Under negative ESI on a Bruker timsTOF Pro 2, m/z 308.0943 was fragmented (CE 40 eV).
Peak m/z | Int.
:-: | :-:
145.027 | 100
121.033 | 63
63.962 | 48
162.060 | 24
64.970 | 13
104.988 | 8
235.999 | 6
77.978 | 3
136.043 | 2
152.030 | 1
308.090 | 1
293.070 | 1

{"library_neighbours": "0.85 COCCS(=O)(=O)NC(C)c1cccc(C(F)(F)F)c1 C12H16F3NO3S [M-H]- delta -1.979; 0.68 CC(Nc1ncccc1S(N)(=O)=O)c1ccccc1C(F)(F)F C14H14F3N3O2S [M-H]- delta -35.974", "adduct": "[M-H]-", "formula": "C13H18F3NO2S", "precursor_ion": "C13H17F3NO2S-", "smiles": "CCCCS(=O)(=O)NC(C)c1cccc(C(F)(F)F)c1"}
